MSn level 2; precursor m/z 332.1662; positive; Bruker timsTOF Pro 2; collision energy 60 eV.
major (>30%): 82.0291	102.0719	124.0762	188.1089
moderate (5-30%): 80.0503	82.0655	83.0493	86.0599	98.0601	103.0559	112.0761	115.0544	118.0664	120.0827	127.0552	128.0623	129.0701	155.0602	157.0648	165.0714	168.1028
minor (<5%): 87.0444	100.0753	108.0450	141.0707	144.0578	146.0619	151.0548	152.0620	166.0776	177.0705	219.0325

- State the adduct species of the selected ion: [M+H]+
- So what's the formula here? C19H22FNO3
- Tentative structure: C(CCOc1cccc2ccccc12)C(=O)N1CC(F)CC1CO
